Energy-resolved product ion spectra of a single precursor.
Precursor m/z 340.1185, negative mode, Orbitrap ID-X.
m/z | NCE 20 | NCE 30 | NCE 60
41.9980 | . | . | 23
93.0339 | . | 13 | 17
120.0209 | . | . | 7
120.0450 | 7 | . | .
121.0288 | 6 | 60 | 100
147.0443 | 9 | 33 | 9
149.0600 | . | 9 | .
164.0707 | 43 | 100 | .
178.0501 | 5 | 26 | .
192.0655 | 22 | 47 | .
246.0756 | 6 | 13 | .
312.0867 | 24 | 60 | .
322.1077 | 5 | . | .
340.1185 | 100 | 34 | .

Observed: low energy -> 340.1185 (C19H18NO5-) base peak; high energy -> 121.0288 (C7H5O2-) base peak.
1. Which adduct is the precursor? [M-H]-
2. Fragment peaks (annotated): 312.0867 C17H14NO5-; 246.0756 C13H12NO4-; 192.0655 C10H10NO3-; 178.0501 C9H8NO3-; 164.0707 C9H10NO2-; 147.0443 C9H7O2-; 121.0288 C7H5O2-; 93.0339 C6H5O-
3. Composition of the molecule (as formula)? C19H19NO5
4. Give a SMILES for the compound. COC(=O)c1ccc(C(=O)NCC2(O)CCOc3ccccc32)cc1
